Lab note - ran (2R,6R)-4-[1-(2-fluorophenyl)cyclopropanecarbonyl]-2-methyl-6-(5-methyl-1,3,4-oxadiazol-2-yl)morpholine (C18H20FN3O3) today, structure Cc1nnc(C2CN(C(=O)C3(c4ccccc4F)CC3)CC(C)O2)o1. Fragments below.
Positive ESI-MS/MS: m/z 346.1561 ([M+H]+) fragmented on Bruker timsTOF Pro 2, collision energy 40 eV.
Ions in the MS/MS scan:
| m/z | rel. int. | ion |
|---|---|---|
| 135.061 | 100 | C9H8F+ |
| 115.055 | 19 | C9H7+ |
| 133.046 | 9 | C9H6F+ |
| 109.045 | 5 | C7H6F+ |
Collision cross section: 173.9
